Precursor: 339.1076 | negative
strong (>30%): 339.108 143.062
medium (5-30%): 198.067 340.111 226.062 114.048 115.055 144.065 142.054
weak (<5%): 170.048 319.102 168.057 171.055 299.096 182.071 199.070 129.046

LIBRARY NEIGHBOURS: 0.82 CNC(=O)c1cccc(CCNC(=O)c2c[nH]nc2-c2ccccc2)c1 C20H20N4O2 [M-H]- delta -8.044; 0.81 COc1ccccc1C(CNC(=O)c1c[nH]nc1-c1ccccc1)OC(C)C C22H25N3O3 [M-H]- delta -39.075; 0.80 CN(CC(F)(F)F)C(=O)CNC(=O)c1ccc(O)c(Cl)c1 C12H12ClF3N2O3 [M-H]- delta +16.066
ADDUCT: [M-H]-
CANDIDATE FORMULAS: C15H15F3N4O2 (+0.5 ppm), C10H18F6N4S (-2.2 ppm), C16H20O8 (-2.8 ppm), C12H16F4N4O3 (-2.9 ppm), C14H25FO4S2 (-8.7 ppm); 75 CHNOPSFCl formulas within 10 ppm
FORMULA: C15H15F3N4O2
PRECURSOR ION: C15H14F3N4O2-
GROUPS: amide; benzene ring; pyrazole; trifluoromethyl
SMILES: CN(CC(F)(F)F)C(=O)CNC(=O)c1c[nH]nc1-c1ccccc1
INSTRUMENT: Bruker timsTOF Pro 2
COLLISION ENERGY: 20/40/60 eV combined
CCS: 176.2
